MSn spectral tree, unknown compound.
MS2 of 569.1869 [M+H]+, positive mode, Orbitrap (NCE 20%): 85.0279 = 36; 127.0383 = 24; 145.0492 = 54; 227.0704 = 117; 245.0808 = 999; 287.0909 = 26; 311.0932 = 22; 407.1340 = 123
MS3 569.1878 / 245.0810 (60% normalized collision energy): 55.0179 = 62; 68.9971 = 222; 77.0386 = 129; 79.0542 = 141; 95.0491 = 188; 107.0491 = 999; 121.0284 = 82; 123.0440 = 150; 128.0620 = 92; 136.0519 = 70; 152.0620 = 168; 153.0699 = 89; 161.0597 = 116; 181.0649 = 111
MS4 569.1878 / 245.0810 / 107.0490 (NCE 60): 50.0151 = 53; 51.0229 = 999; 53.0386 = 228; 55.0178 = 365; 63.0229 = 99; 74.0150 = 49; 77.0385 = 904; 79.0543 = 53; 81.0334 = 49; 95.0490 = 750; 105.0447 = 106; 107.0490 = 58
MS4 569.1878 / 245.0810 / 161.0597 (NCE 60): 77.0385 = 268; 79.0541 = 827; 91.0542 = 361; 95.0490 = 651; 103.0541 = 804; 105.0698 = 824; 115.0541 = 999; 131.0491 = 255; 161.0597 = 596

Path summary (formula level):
C26H33O14+, minus C12H20O10 gives C14H13O4+, minus C7H6O3 gives C7H7O+
C26H33O14+, minus C12H20O10 gives C14H13O4+, minus C4H4O2 gives C10H9O2+
FORMULA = C26H32O14
NP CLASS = Shikimates and Phenylpropanoids; Stilbenoids
SMILES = c1(O)cc(OC2OC(CO)C(O)C(O)C2O)ccc1C=Cc1cc(O)cc(OC2OC(CO)C(O)C(O)C2O)c1
NAME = Mulberroside A
